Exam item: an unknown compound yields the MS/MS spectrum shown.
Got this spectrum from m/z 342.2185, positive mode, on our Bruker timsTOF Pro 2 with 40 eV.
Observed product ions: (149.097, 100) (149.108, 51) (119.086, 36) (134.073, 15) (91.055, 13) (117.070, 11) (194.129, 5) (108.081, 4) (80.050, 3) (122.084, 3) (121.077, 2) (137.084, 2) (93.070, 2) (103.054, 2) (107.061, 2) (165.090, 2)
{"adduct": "[M+H]+", "precursor_ion": "C20H28N3O2+", "fragments": "149.108 C9H13N2+, 149.097 C10H13O+, 119.086 C9H11+", "formula": "C20H27N3O2", "rdbe": "9", "smiles": "CCC(c1ccncc1)N(C)C(=O)NC(C)c1cc(C)ccc1OC"}
